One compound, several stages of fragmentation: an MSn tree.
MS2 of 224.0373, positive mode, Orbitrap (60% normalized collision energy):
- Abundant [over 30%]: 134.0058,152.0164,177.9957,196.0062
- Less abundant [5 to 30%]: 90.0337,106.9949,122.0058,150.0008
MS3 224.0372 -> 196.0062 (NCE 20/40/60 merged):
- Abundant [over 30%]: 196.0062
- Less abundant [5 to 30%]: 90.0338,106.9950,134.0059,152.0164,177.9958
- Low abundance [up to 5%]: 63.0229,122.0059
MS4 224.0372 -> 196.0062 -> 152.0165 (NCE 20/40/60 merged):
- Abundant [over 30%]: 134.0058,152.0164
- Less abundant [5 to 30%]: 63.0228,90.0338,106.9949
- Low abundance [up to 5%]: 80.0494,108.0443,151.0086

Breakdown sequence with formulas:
C10H10NO3S+ -(C2H4)-> C8H6NO3S+ -(CO2)-> C7H6NOS+
Question: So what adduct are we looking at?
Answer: [M+H]+
Question: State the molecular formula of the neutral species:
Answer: C10H9NO3S
Question: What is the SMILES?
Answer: CCOc1ccnc2sc(C(=O)O)cc12
